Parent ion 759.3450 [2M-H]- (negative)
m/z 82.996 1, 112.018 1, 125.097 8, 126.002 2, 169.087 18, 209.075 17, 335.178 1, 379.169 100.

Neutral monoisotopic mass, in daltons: 380.1770
Neutral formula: C19H28N2O4S
Deduce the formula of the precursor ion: C38H55N4O8S2-
In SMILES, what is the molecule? C(=O)(c1ccsc1)N1CCCN(C(=O)C(C)(CC(=O)O)CC(C)C)CC1
Instrument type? Bruker timsTOF Pro 2
CE: 60 eV
CCS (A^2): 265.0
